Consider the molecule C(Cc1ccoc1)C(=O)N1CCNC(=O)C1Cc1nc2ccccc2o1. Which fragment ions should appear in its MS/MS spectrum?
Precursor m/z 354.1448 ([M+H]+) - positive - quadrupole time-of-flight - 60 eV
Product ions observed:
71.0611, 98;
81.0340, 252;
89.0389, 54;
93.0343, 236;
95.0498, 176;
99.0558, 282;
116.0501, 131;
134.0605, 1000;
144.0450, 809;
166.0868, 29;
171.0559, 232;
172.0396, 436
Ion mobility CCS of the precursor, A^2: 180.4
